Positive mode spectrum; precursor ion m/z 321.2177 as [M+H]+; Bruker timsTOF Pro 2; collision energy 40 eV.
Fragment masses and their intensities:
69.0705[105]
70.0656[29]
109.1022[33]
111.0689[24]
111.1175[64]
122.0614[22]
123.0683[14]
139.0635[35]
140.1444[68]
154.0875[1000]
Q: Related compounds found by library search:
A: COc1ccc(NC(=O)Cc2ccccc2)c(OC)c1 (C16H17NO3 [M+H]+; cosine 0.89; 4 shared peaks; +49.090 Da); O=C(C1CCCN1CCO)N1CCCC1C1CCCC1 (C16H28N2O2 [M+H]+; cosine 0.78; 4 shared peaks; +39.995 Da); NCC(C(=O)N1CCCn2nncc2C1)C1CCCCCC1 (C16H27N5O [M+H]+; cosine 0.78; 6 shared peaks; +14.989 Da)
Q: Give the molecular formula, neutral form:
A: C18H28N2O3
Q: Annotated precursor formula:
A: C18H29N2O3+
Q: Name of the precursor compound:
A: N-(3,5-dimethoxyphenyl)-2-[(3,4-dimethylcyclohexyl)amino]acetamide
Q: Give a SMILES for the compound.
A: c1(OC)cc(NC(=O)CNC2CCC(C)C(C)C2)cc(OC)c1
